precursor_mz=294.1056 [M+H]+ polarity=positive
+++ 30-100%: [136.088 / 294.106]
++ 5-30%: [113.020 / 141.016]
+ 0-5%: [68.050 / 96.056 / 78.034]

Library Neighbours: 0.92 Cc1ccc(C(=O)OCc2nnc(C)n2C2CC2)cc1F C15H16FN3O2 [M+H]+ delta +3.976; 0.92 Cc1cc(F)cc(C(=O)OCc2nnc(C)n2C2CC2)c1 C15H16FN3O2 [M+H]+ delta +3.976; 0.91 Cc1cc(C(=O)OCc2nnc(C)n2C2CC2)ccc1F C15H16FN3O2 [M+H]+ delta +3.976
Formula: C14H13F2N3O2
Precursor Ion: C14H14F2N3O2+
Fragments: 141.016 C7H3F2O+; 113.020 C6H3F2+
Name: (4-cyclopropyl-5-methyl-4H-1,2,4-triazol-3-yl)methyl 3,5-difluorobenzoate
Smiles: C(OC(=O)c1cc(F)cc(F)c1)c1nnc(C)n1C1CC1
Instrument: Bruker timsTOF Pro 2
Collision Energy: 20/40/60 eV combined
Ccs: 166.3
